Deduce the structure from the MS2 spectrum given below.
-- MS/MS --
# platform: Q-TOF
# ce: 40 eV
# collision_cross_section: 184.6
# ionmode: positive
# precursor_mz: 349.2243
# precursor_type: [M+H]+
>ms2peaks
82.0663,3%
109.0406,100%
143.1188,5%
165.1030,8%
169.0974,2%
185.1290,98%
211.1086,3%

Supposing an [M+H]+ ion, M works out to 349.2243 - 1.0073 = 348.2170 Da.
There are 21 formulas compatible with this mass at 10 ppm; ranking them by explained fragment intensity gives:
C11H28N10OS +0.6 ppm, 100%
C18H28N4O3 +2.5 ppm, 100%
C12H29N8O2P +5.5 ppm, 100%
C11H25FN10O2 +7.0 ppm, 100%
C16H27F3N4O +9.6 ppm, 100%
Fragment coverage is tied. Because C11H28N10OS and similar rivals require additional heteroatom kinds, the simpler C18H28N4O3 is chosen (+2.5 ppm; RDBE 7).
Major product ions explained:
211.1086 C10H15N2O3+, loss of C8H14N2
185.1290 C9H17N2O2+, loss of C9H12N2O
165.1030 C9H13N2O+, loss of C9H16N2O2
143.1188 C7H15N2O+, loss of C11H14N2O2
109.0406 C5H5N2O+, loss of C13H24N2O2
82.0663 C5H8N+, loss of C13H21N3O3
Structure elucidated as CC(=O)N1CCOC2CCN(C(=O)c3cn(C(C)(C)C)nc3C)CC21; its formula is C18H28N4O3.
